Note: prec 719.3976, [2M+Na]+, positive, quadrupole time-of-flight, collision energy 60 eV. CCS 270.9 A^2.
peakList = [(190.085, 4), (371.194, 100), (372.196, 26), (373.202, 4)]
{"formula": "C19H28N2O4", "fragments": "371.194 C19H28N2NaO4+; 190.085 C9H13NNaO2+", "smiles": "C1COC(c2ccc(C)o2)CN1C(=O)NC1CC(OCC)C12CCC2"}
